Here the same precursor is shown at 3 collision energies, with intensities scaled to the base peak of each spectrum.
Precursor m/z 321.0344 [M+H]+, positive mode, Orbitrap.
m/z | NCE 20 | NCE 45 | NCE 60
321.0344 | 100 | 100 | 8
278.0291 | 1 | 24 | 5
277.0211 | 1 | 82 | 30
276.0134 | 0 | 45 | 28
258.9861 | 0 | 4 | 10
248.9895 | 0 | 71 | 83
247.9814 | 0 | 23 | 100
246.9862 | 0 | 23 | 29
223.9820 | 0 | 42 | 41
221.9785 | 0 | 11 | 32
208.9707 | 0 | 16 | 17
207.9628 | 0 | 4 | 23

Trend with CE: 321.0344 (C13H14BrN4O+) dominant early, 247.9814 (C10H7BrN3+) dominant late.
1. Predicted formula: C13H13BrN4O
2. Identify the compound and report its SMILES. NC(=O)C1CCCN1c1ncnc2ccc(Br)cc12
